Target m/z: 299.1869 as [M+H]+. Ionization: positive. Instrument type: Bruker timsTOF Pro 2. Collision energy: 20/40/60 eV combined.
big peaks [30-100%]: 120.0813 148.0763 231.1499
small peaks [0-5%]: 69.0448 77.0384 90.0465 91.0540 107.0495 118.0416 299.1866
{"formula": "C17H22N4O", "smiles": "CNC(=O)c1ccc(CN2CCCCC2c2ncc[nH]2)cc1"}
